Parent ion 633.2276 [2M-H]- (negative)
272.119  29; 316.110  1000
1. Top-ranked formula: C16H16FN3O3
2. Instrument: Bruker timsTOF Pro 2
3. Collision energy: 20 eV
4. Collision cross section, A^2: 255.5
